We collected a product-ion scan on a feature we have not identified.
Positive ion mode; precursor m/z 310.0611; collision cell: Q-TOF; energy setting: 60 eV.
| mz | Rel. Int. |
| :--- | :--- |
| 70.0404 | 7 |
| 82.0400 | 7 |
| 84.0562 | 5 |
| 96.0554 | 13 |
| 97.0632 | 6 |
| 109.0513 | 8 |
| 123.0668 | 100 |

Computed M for [M+H]+: 310.0611 - 1.0073 = 309.0538
Accurate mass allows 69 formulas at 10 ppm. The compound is C11H11N5O4S (+2.1 ppm, 9 rings plus double bonds).
Proposed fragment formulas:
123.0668 C5H7N4+, loss of C6H5NO4S
109.0513 C4H5N4+, loss of C7H7NO4S
96.0554 C4H6N3+, loss of C7H6N2O4S
84.0562 C3H6N3+, loss of C8H6N2O4S
82.0400 C3H4N3+, loss of C8H8N2O4S
70.0404 C2H4N3+, loss of C9H8N2O4S
The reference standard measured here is 4-(4-nitrobenzenesulfonyl)-4H,5H,6H,7H-[1,2,4]triazolo[1,5-a]pyrimidine, C11H11N5O4S, O=[N+]([O-])c1ccc(S(=O)(=O)N2CCCn3ncnc32)cc1.
